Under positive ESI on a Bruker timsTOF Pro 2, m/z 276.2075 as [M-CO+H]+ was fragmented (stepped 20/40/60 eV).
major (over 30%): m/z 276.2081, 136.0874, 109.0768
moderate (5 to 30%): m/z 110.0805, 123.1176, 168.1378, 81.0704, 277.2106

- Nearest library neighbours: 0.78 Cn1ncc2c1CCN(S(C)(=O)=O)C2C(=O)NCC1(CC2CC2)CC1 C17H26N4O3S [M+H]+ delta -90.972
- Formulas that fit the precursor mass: C17H25N3O2 (+1.5 ppm), C12H26ClN7 (+4.3 ppm), C12H25F4N3O (+5.8 ppm), C15H24F3N3 (+9.6 ppm); 10 CHNOPSFCl formulas within 10 ppm
- Molecular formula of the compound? C17H25N3O2
- Main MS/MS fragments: 136.0874 C7H10N3+, 109.0768 C6H9N2+, 81.0704 C6H9+
- Identify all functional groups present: amide, pyrazole
- SMILES: C1CCC(n2nc(C)c(NC(=O)C34COCC3C4)c2C)CC1
